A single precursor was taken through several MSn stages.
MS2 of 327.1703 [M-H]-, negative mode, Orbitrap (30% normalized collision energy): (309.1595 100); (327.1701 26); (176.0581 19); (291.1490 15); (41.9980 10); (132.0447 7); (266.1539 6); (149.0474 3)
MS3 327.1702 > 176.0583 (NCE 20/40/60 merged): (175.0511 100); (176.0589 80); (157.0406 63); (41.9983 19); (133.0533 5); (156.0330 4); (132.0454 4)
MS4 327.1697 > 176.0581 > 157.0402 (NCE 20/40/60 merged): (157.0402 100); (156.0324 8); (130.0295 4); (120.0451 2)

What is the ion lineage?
C19H23N2O3- -(C10H15O)-> C9H8N2O2- -(H3O)-> C9H5N2O-
1. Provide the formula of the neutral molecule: C19H24N2O3
2. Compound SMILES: CC(CCc1ccccc1)NCC(O)c1ccc(O)c(C(N)=O)c1
3. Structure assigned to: labetalol
